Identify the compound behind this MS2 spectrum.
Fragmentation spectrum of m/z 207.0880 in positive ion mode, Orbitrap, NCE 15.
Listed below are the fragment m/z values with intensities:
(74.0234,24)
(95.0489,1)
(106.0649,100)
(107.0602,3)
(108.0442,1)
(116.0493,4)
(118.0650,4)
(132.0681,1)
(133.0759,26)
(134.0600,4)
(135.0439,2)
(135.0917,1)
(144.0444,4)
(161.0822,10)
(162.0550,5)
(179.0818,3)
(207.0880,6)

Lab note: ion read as [M+H]+, so M = 207.0880 - 1.0073 = 206.0807 Da.
5 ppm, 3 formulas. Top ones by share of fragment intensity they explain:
C9H10N4O2 +1.7 ppm, 100%
C6H11FN4O3 -3.9 ppm, 78%
C9H18OS2 +4.0 ppm, 0%
Peak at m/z 161.0822: consistent with C8H9N4+ from C9H10N4O2, impossible for C6H11FN4O3.
Since C9H10N4O2 explains more fragment intensity than any rival, it was chosen (+1.7 ppm, RDBE 7).
Fragment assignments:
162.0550 C9H8NO2+, loss of H3N3
161.0822 C8H9N4+, loss of formic acid (or H2O + CO) (CH2O2)
144.0444 C9H6NO+, loss of H5N3O
134.0600 C8H8NO+, loss of CH3N3O
118.0650 C8H8N+, loss of CH3N3O2
116.0493 C8H6N+, loss of CH5N3O2
74.0234 C2H4NO2+, loss of C7H7N3
The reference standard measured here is 4-Azido-L-phenylalanine, C9H10N4O2, [N-]=[N+]=Nc1ccc(CC(N)C(=O)O)cc1.
